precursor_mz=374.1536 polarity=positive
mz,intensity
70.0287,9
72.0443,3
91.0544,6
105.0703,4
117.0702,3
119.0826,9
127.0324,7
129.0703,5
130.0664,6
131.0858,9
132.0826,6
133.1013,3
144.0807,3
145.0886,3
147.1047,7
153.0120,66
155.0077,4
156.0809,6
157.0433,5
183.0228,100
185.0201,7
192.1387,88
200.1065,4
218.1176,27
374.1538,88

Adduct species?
[M+H]+
Formulas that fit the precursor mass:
C14H26F2NO6P (-0.7 ppm), C19H23N3O3S (+0.8 ppm), C12H23N9OS2 (-1.0 ppm), C16H24F5NOS (-9.5 ppm); 86 CHNOPSFCl formulas within 10 ppm
Chemical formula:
C19H23N3O3S
Major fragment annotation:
218.1176 C13H16NO2+; 192.1387 C12H18NO+; 153.0120 C6H5N2OS+; 131.0858 C10H11+; 70.0287 C3H4NO+
Report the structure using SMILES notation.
n1c(NC(=O)N2CCOC(c3ccc(CC)cc3)C2)sc2c1CCOC2
Which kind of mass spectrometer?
Bruker timsTOF Pro 2
Collision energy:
stepped 20/40/60 eV
Collision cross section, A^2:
193.9
